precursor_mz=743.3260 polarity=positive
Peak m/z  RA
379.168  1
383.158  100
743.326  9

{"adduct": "[2M+Na]+", "formula": "C19H24N2O5", "instrument": "Bruker timsTOF Pro 2", "collision_energy": "20 eV", "ccs": "264.3"}
